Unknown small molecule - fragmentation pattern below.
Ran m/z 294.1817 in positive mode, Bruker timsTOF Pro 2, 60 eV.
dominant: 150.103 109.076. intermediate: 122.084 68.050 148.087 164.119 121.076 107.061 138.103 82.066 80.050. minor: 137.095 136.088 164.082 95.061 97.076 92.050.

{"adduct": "[M+H]+", "fragments": "164.119 C9H14N3+, 150.103 C8H12N3+, 148.087 C8H10N3+, 122.084 C7H10N2+, 121.076 C7H9N2+, 109.076 C6H9N2+, 107.061 C6H7N2+, 68.050 C4H6N+", "formula": "C15H23N3O3", "rdbe": "6", "smiles": "Cc1nc(C)c(C)c(NCC(C(=O)O)C2CCOCC2)n1"}
